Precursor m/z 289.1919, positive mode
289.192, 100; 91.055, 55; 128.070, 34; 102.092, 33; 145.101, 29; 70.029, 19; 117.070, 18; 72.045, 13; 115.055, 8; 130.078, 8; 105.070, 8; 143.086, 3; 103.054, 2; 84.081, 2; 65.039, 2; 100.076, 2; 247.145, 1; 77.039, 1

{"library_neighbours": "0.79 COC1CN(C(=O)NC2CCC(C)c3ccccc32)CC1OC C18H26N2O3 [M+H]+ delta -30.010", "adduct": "[M+H]+", "neutral_mass": "288.1838", "formula": "C17H24N2O2", "smiles": "CC1COCCN1C(=O)NC(Cc1ccccc1)C1CC1", "name": "N-(1-cyclopropyl-2-phenylethyl)-3-methylmorpholine-4-carboxamide", "instrument": "Bruker timsTOF Pro 2", "collision_energy": "20/40/60 eV combined", "ccs": "167.4"}
